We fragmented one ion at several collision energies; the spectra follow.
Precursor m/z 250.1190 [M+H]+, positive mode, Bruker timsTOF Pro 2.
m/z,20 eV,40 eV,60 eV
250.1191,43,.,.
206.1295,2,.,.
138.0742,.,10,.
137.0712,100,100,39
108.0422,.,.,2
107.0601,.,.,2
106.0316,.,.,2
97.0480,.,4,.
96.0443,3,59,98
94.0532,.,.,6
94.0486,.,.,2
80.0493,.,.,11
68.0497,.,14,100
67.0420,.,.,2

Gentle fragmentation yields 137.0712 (C7H9N2O+) as the main ion, while stronger fragmentation makes 68.0497 (C4H6N+) the main ion.
So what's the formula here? C12H15N3O3
Structure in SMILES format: c1(OC)ncnc2c1CN(C1CCOC1=O)CC2
